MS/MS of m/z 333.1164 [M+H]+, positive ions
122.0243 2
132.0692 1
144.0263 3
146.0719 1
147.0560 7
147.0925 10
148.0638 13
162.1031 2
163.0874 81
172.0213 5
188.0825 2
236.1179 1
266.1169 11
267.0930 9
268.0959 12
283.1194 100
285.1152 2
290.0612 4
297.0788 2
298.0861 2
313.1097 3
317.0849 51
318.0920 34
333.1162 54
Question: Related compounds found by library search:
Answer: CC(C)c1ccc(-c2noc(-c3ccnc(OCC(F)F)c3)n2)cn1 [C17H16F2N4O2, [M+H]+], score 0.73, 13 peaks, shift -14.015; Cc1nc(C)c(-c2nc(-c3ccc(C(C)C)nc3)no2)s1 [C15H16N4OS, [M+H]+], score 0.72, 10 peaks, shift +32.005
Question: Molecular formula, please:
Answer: C16H14F2N4O2
Question: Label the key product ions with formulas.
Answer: 318.0920 C15H12F2N4O2+; 317.0849 C15H11F2N4O2+; 290.0612 C13H8F2N4O2+; 283.1194 C15H15N4O2+; 268.0959 C14H12N4O2+
Question: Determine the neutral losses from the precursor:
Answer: CH3 (a methyl radical) to 318.0920
Question: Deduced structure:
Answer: CC(C)c1ccc(-c2noc(-c3ccnc(OC(F)F)c3)n2)cn1
Question: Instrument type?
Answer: Bruker timsTOF Pro 2
Question: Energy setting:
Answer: 40 eV
Question: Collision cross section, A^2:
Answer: 183.7
